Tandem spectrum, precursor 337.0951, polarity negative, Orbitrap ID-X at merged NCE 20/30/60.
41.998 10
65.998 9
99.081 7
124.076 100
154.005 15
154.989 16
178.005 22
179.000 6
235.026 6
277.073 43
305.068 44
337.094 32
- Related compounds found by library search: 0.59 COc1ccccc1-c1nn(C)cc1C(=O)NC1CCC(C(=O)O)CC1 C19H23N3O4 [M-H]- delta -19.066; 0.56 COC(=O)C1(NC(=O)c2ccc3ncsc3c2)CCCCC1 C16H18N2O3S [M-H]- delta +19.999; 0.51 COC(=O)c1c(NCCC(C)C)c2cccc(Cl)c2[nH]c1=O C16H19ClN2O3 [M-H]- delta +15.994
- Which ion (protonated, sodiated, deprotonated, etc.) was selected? [M-H]-
- If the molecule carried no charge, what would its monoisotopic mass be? 338.1033
- Candidate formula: C16H19ClN2O4
- Translate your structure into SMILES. N1=C(C(=O)OC)CC(O)(C(C)(C)C)N1C(=O)c1cccc(Cl)c1
